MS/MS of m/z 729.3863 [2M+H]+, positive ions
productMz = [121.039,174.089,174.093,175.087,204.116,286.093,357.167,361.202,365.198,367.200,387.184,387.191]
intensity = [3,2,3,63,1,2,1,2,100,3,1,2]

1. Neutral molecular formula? C21H24N4O2
2. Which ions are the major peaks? 365.198 C21H25N4O2+; 175.087 C10H11N2O+; 121.039 C6H5N2O+
3. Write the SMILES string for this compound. COc1cccc2[nH]cc(CCNC(=O)c3ccc(NCC4CC4)nc3)c12
4. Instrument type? Bruker timsTOF Pro 2
5. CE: stepped 20/40/60 eV
6. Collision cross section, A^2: 268.5
